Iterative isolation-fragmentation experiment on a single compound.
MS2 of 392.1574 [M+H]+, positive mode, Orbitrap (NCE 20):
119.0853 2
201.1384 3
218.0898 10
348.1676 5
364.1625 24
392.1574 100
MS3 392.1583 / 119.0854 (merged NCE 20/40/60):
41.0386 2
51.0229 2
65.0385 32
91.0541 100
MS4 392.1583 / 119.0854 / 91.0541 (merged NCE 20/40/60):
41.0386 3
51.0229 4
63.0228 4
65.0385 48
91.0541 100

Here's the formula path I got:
C20H21F3N3O2+, minus C11H10F3N3O2 gives C9H11+, minus C2H4 gives C7H7+
1. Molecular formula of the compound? C20H20F3N3O2
2. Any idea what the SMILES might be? c1(N2CCN(C(=O)C(CC)c3ccccc3)CC2=O)ccnc(C(F)(F)F)c1
